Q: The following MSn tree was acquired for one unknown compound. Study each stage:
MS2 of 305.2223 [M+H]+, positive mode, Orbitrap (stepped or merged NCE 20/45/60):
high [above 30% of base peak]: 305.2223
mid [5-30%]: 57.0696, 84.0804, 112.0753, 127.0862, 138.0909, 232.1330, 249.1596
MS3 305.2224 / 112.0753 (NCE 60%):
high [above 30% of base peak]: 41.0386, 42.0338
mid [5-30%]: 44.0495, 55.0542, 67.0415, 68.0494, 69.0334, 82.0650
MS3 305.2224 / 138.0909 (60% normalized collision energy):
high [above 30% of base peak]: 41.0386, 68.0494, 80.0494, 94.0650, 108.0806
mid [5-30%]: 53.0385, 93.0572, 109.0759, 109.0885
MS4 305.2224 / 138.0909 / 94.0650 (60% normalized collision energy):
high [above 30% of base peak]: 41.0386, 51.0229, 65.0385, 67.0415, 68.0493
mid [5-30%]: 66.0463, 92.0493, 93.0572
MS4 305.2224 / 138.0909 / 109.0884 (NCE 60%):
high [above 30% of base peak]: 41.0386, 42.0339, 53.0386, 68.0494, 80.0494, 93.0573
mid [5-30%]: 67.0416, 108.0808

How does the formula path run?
C18H29N2O2+, minus C12H19NO gives C6H10NO+
C18H29N2O2+, minus C10H17NO gives C8H12NO+, minus C2H4O gives C6H8N+
C18H29N2O2+, minus C10H17NO gives C8H12NO+, minus CHO gives C7H11N+
- Based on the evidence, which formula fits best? C18H28N2O2
- In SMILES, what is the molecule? CC(C)(C)NC(=O)C1CCN(CCCOc2ccccc2)C1
- Annotated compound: N-tert-butyl-1-(3-phenoxypropyl)pyrrolidine-3-carboxamide
